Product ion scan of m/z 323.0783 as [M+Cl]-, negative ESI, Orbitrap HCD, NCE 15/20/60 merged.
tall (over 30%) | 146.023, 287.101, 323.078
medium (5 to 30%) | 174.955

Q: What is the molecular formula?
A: C13H15F3N2O2
Q: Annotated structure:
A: C(=O)(NCC1CCCOC1)c1ccc(C(F)(F)F)nc1
